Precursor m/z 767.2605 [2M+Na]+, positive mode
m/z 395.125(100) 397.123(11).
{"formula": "C19H21ClN4O2", "instrument": "Bruker timsTOF Pro 2", "collision_energy": "40 eV", "ccs": "279.0"}
